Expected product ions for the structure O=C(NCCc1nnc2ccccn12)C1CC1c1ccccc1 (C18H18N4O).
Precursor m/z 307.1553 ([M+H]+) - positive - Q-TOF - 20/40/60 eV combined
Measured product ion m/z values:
strong [30-100%]: m/z 127.0551 / 146.0722 / 163.0986 / 307.1555
medium [5-30%]: m/z 91.0550 / 93.0454 / 94.0527 / 115.0551 / 117.0708 / 134.0722 / 145.0656
weak [0-5%]: m/z 66.0341 / 107.0611 / 289.1448
CCS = 174.7
